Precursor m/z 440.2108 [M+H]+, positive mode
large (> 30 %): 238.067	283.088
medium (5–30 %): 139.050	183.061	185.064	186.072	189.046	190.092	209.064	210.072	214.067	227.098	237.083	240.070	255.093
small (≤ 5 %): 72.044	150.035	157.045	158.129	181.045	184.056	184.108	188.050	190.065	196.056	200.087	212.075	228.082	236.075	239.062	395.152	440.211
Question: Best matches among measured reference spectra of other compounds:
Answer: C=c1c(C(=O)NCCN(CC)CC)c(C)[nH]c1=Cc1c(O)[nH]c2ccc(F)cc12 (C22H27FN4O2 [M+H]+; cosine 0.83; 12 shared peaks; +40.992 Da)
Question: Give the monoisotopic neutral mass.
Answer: 439.2020
Question: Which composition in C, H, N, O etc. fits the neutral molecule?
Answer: C23H26FN5O3
Question: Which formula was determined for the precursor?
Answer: C23H27FN5O3+
Question: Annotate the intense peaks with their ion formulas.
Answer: 283.088 C16H12FN2O2+; 255.093 C15H12FN2O+; 238.067 C15H9FNO+; 210.072 C14H9FN+; 209.064 C14H8FN+
Question: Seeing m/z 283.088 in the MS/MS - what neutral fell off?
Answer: C7H15N3O
Question: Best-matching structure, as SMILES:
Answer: c1(C)[nH]c(C=C2C(=O)Nc3ccc(F)cc32)c(C)c1C(=O)NC1CCN(C(=O)N(C)C)C1
Question: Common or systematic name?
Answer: Vorolanib
Question: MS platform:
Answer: Orbitrap ID-X, MSn scans merged into one pseudo-MS2
Question: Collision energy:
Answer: stepped or merged NCE 15/20/40/60
